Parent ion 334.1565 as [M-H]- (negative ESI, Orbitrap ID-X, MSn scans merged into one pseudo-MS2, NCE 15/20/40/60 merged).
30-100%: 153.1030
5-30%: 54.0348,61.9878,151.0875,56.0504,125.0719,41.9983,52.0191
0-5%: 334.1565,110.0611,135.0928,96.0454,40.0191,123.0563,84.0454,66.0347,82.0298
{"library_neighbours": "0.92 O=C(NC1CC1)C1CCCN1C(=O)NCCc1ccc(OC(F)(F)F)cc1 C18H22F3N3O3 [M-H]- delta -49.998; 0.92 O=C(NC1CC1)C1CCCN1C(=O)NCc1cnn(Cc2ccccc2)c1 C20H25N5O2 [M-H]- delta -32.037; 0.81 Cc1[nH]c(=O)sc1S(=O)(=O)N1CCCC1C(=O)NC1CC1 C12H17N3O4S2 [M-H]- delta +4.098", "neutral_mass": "335.1645", "formula": "C17H22FN3O3", "fragments": "153.1030 C8H13N2O-, 151.0875 C8H11N2O-, 54.0348 C3H4N-", "rdbe": "8", "smiles": "COc1ccc(CNC(=O)N2CCCC2C(=O)NC2CC2)cc1F"}
